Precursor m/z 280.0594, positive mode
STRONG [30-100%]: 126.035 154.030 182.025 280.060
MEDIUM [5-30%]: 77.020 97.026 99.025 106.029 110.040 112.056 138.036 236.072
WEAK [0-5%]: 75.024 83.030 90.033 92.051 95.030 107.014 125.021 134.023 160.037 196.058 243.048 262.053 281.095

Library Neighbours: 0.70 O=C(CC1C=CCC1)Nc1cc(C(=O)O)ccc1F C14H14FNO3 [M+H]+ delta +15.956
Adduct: [M+H]+
Neutral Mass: 279.0519
Formula: C11H9F4NO3
Name: 3-fluoro-4-(3,3,3-trifluoro-2-methylpropanamido)benzoic acid
Smiles: CC(C(=O)Nc1ccc(C(=O)O)cc1F)C(F)(F)F
Instrument: Bruker timsTOF Pro 2
Collision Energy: 20/40/60 eV combined
Ccs: 153.8
